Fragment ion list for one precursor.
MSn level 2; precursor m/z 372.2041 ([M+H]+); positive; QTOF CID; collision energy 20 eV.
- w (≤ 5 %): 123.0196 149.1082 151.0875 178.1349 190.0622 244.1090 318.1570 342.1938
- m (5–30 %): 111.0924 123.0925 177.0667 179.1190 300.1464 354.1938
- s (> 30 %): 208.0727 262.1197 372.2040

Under [M+H]+, neutral M equals 372.2041 - 1.0073 = 371.1968 Da.
Mass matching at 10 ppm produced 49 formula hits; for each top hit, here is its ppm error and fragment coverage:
C14H28F3N5OS +0.4 ppm, 93%
C10H27FN9O3P +2.6 ppm, 94%
C19H25N5O3 +2.9 ppm, 100%
C17H27F2N5S +3.5 ppm, 85%
Assigned: C19H25N5O3; ppm error +2.9; rings + double bonds 10.
So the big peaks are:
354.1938 C19H24N5O2+, loss of water (H2O)
300.1464 C15H18N5O2+, loss of C4H8O
262.1197 C13H16N3O3+, loss of C6H10N2
208.0727 C9H10N3O3+, loss of C10H16N2
179.1190 C10H15N2O+, loss of C9H11N3O2
178.1349 C10H16N3+, loss of C9H10N2O3
177.0667 C9H9N2O2+, loss of C10H17N3O
123.0925 C7H11N2+, loss of C12H15N3O3
111.0924 C6H11N2+, loss of C13H15N3O3
The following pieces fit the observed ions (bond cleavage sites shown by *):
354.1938 *CCC(NC(=O)c1cnc(OCC2CC2)cn1)C(*)c1c(C)nn(C)c1C
300.1464 *c1cnc(C(=O)NC2CCOC2c2c(C)nn(C)c2C)cn1
262.1197 *C1OCCC1NC(=O)c1cnc(OCC2CC2)cn1
208.0727 *Oc1cnc(C(=O)NC2CCOC2*)cn1
Assigned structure O=C(NC1CCOC1c1c(C)nn(C)c1C)c1cnc(OCC2CC2)cn1; molecular formula C19H25N5O3.
